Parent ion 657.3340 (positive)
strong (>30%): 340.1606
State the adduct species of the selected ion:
[2M+Na]+
Identify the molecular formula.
C15H22F3N3O
What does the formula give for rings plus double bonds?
5
MS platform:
Bruker timsTOF Pro 2
Energy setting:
40 eV
Collision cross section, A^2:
238.2
